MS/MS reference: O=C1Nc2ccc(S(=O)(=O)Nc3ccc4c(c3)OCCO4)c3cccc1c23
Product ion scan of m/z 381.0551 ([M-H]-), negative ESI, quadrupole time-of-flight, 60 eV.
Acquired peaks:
mz,intensity
168.045,100
234.056,19
219.056,19
194.061,13
208.041,12
233.048,10
184.041,8
233.072,6
